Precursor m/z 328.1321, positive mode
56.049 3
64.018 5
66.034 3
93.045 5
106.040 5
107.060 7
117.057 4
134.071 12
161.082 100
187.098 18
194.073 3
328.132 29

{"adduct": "[M+H]+", "neutral_mass": "327.1251", "candidate_formulas": "C9H19ClF5N5 (-0.3 ppm), C17H18ClN5 (-0.8 ppm), C22H17NO2 (-3.4 ppm), C14H19ClFN5O (-4.3 ppm); 25 CHNOPSFCl formulas within 5 ppm", "formula": "C17H18ClN5", "precursor_ion": "C17H19ClN5+", "fragments": "194.073 C11H13ClN+, 187.098 C10H11N4+, 161.082 C8H9N4+, 117.057 C8H7N+, 66.034 C4H4N+, 64.018 C4H2N+, 56.049 C3H6N+", "smiles": "n1ccn2nccc2c1N1CCN(c2cc(Cl)ccc2C)CC1", "instrument": "Orbitrap ID-X, MSn scans merged into one pseudo-MS2", "collision_energy": "merged NCE 20/30/40/60"}
